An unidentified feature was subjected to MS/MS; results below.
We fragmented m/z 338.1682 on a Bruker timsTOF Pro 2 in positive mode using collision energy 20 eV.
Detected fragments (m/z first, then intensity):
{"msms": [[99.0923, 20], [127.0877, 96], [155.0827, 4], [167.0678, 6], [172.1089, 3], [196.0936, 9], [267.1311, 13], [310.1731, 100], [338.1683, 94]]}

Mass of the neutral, [M+H]+ basis: 338.1682 - 1.0073 = 337.1609 Da
Got 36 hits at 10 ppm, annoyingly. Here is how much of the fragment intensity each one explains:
C12H27N5O2S2 +0.9 ppm, 53%
C17H21F2N3O2 +2.2 ppm, 50%
C11H23N5O7 +3.5 ppm, 50%
The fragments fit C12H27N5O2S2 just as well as C17H21F2N3O2, but the true formula is C17H21F2N3O2 (+2.2 ppm, RDBE 8).
Fragment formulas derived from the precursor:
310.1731 C16H22F2N3O+, loss of carbon monoxide (CO)
267.1311 C14H17F2N2O+, loss of C3H5NO
196.0936 C11H12F2N+, loss of C6H10N2O2
167.0678 C10H9F2+, loss of C7H13N3O2
155.0827 C7H11N2O2+, loss of C10H11F2N
127.0877 C6H11N2O+, loss of C11H11F2NO
99.0923 C5H11N2+, loss of C12H11F2NO2
Explained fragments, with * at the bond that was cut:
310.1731 *CN(CCN(*)C)CC(=O)NCC1(c2ccc(F)cc2F)CC1
167.0678 *CC1(c2ccc(F)cc2F)CC1
155.0827 *C(=O)CN1CCN(C)C(=O)C1
127.0877 *CN1CCN(C)C(=O)C1
Identity: N-{[1-(2,4-difluorophenyl)cyclopropyl]methyl}-2-(4-methyl-3-oxopiperazin-1-yl)acetamide, C17H21F2N3O2, structure CN1CCN(CC(=O)NCC2(c3ccc(F)cc3F)CC2)CC1=O.
Caveat: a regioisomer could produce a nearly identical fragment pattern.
